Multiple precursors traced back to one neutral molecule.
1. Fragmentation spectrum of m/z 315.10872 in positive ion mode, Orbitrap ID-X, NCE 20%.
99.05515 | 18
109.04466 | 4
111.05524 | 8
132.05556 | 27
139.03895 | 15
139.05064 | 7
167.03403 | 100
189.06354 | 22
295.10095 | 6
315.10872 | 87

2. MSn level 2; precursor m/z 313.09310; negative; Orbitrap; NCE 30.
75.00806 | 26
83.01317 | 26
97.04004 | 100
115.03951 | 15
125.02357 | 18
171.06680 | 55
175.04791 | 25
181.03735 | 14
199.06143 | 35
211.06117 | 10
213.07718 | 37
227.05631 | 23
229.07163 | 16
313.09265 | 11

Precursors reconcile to 314.1014 from 315.10872 as [M+H]+; 314.1004 from 313.09310 as [M-H]-.
{"formula": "C15H14N4O4", "fragments": "from the [M-H]- precursor, 125.02357 C6H5O3-; 83.01317 C4H3O2-", "smiles": "Cc1cc(=O)c(OCC(=O)NCc2nnc3ccccn23)co1", "name": "2-[(6-methyl-4-oxo-4H-pyran-3-yl)oxy]-N-([1,2,4]triazolo[4,3-a]pyridin-3-ylmethyl)acetamide"}
